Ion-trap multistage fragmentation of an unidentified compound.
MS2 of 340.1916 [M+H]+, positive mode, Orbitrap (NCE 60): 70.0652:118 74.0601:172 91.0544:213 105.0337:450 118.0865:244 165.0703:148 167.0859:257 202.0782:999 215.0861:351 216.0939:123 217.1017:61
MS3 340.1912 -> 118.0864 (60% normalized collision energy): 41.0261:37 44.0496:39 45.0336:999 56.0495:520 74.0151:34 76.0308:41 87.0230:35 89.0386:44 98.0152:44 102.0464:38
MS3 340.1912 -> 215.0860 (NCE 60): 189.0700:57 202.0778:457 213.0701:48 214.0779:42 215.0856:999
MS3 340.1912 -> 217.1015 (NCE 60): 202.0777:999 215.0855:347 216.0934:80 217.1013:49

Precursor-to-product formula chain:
C21H26NO3+ -(C16H14O)-> C5H12NO2+
C21H26NO3+ -(C4H15NO3)-> C17H11+
C21H26NO3+ -(C4H13NO3)-> C17H13+
- Chemical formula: C21H25NO3
- What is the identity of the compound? 5-[bis(2-hydroxyethyl)amino]-1,1-diphenylpent-3-yn-1-ol
- Translate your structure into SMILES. c1(C(O)(CC#CCN(CCO)CCO)c2ccccc2)ccccc1
